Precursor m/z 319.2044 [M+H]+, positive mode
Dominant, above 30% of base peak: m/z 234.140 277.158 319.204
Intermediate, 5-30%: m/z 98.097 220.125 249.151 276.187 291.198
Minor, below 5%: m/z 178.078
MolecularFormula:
C16H23FN6
So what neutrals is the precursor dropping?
C3H6 (propene) to 277.158
Give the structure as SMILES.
CC(C)n1nnnc1-c1ccc(NC2CCN(C)CC2)cc1F
Instrument:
Bruker timsTOF Pro 2
Which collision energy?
20 eV
Collision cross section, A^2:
182.8
